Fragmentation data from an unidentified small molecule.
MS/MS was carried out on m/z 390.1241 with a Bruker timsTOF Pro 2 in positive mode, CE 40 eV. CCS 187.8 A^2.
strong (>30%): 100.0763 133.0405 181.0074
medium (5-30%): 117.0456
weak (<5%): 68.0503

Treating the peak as [M+H]+ leaves a neutral of 390.1241 - 1.0073 = 389.1168 Da.
131 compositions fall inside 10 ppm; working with C17H19N5O4S (+2.7 ppm; RDBE 11).
Assign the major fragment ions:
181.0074 C7H5N2O2S+, loss of C10H15N3O2
133.0405 C7H5N2O+, loss of C10H15N3O3S
117.0456 C7H5N2+, loss of C10H15N3O4S
100.0763 C5H10NO+, loss of C12H10N4O3S
68.0503 C4H6N+, loss of C13H14N4O4S
Likely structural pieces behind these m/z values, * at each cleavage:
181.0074 *S(=O)(=O)c1c[nH]c2ncccc12
133.0405 *CC(*)c1nc(C2CC2)no1
117.0456 *c1c[nH]c2ncccc12
100.0763 *C1CC(OC)CN1*
Here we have 3-cyclopropyl-5-[(2R,4S)-4-methoxy-1-{1H-pyrrolo[2,3-b]pyridine-3-sulfonyl}pyrrolidin-2-yl]-1,2,4-oxadiazole, C17H19N5O4S, whose SMILES is COC1CC(c2nc(C3CC3)no2)N(S(=O)(=O)c2c[nH]c3ncccc23)C1.
Configuration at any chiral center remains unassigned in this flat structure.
